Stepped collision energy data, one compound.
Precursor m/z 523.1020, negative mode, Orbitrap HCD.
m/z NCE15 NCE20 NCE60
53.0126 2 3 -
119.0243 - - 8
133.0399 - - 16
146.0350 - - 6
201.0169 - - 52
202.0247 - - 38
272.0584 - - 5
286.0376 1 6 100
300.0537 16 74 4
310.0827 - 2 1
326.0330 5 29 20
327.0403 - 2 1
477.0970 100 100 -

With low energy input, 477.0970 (C24H18ClN4O5-) is the prominent product ion; with high energy input, 286.0376 (C14H9ClN3O2-) is.
ADDUCT	[M+HCOO]-
FRAGMENTS	477.0970 C24H18ClN4O5-, 326.0330 C16H9ClN3O3-, 300.0537 C15H11ClN3O2-, 286.0376 C14H9ClN3O2-
FORMULA	C24H19ClN4O5
SMILES	O=C(Cn1c(=O)n(Cc2ccc(Cl)cc2)c(=O)c2ncccc21)Nc1ccc2c(c1)OCCO2
